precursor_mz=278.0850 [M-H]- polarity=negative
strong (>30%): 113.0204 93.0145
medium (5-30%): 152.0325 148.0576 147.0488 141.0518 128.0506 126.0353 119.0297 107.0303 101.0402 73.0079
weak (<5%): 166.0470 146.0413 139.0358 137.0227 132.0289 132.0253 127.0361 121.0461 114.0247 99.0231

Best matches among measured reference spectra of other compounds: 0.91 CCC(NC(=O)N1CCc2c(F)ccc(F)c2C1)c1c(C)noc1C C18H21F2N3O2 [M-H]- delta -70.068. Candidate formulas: C12H11F2N5O (-3.2 ppm), C14H14FNO4 (+5.7 ppm), C17H13NO3 (+9.8 ppm); 25 CHNOPSFCl formulas within 10 ppm. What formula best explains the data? C12H11F2N5O. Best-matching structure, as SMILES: O=C(Cn1cnnn1)N1CCc2c(F)ccc(F)c2C1. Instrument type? Bruker timsTOF Pro 2. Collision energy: 60 eV. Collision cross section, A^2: 159.9.
